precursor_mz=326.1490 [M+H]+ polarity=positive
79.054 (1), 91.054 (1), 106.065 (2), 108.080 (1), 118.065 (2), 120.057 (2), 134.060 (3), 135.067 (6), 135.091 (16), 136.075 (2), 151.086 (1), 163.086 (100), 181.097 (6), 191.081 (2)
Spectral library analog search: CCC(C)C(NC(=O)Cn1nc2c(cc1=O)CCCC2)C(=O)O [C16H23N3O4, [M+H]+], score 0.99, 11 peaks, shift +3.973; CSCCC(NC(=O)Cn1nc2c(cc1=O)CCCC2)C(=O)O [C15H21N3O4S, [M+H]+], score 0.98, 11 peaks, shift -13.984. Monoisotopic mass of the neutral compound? 325.1426. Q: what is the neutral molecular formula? C18H19N3O3. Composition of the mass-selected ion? C18H20N3O3+. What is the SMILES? CC(=O)c1ccc(NC(=O)Cn2nc3c(cc2=O)CCCC3)cc1. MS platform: Orbitrap ID-X. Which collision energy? NCE 60.
